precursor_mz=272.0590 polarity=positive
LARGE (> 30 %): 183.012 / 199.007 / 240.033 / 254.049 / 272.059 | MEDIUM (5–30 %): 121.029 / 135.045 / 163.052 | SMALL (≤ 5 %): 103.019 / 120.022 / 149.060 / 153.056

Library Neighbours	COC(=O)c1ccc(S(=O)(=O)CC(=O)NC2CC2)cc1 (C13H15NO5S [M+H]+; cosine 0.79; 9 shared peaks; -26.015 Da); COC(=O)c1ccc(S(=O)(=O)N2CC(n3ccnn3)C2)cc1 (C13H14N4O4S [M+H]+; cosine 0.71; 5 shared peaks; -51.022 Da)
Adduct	[M+H]+
Candidate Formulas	C11H13NO5S (+1.0 ppm), C8H14FNO6S (-3.2 ppm), C8H12ClF2N3O3 (-6.6 ppm), C9H16ClFNO3P (-8.5 ppm), C9H7F6N3 (-9.9 ppm); 31 CHNOPSFCl formulas within 10 ppm
Formula	C11H13NO5S
Precursor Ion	C11H14NO5S+
Fragments	254.049 C11H12NO4S+; 240.033 C10H10NO4S+; 199.007 C8H7O4S+; 183.012 C8H7O3S+; 135.045 C8H7O2+
Smiles	O(C)C(=O)c1ccc(S(=O)(=O)CC(=O)NC)cc1
Instrument	Bruker timsTOF Pro 2
Collision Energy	20 eV
Ccs	161.1
